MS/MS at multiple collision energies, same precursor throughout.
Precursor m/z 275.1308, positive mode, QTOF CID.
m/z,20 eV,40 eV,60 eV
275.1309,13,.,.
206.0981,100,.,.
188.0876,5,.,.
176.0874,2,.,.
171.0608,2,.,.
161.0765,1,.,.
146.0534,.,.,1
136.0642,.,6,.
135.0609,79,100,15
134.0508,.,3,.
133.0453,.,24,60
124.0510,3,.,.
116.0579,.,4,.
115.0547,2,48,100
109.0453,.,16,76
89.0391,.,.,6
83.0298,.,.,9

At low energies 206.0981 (C12H13FNO+) dominates the spectrum; 115.0547 (C9H7+) does so at high energies.
So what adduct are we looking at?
[M+H]+
Can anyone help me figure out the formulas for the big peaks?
206.0981 C12H13FNO+; 135.0609 C9H8F+; 133.0453 C9H6F+; 115.0547 C9H7+; 109.0453 C7H6F+
Predicted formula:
C14H15FN4O
Assigned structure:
O=C(CCn1ccnn1)NC1CC1c1cccc(F)c1
